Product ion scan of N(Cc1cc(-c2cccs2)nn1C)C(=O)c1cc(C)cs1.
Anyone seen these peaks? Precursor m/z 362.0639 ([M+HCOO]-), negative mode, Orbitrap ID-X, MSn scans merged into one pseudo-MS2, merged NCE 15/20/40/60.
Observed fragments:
<pre>
• 44.9976  13
• 54.0347  12
• 56.9803  20
• 70.9960  2
• 97.0116  100 C5H5S-
• 107.9912  11 C5H2NS-
• 163.0334  20 C8H7N2S-
• 218.0391  3 C10H8N3OS-
• 316.0581  65 C15H14N3OS2-
</pre>
